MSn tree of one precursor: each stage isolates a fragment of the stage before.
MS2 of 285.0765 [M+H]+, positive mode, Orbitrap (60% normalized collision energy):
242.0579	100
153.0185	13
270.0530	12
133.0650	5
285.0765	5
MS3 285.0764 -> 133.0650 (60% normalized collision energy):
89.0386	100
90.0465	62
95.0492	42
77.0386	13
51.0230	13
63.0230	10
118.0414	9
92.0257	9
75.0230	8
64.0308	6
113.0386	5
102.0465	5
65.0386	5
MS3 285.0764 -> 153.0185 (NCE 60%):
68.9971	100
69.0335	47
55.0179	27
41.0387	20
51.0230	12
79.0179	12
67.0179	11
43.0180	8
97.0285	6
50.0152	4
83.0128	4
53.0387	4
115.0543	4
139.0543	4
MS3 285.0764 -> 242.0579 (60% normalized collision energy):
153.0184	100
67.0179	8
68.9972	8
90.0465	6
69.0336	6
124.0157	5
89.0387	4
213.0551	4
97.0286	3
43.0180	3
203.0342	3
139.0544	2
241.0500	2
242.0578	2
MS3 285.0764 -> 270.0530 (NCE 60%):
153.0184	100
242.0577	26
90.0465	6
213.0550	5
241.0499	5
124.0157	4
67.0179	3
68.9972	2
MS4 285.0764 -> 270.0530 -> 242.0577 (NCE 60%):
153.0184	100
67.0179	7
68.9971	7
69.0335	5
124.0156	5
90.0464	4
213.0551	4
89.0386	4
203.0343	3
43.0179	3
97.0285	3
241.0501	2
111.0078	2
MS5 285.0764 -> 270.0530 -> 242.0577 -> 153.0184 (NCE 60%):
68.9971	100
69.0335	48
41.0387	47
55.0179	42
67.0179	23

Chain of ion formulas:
C16H13O5+ -(C2H3O)-> C14H10O4+
C16H13O5+ -(CH3)-> C15H10O5+ -(CO)-> C14H10O4+
Chemical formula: C16H12O5
Which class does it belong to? Flavonoids / O-methylated flavonoids
Classification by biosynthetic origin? Shikimates and Phenylpropanoids > Flavonoids > Flavones
Any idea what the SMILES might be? c1cc(OC)ccc1-c1cc(=O)c2c(O)cc(O)cc2o1
Common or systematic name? acacetin
Reported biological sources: Ginkgo biloba, Carthamus tinctorius and others
